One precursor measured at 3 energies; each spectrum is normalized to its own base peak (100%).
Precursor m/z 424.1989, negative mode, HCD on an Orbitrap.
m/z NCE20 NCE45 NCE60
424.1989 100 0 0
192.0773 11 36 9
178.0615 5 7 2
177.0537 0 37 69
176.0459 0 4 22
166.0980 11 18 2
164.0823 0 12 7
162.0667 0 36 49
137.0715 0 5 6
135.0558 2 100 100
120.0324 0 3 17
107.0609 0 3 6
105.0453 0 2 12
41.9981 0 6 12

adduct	[M-H]-
formula	C22H27N5O4
smiles	Cn1c(=O)c2cc(C(=O)Nc3ccc(CCN4CCOCC4)cc3)n(C)c2n(C)c1=O
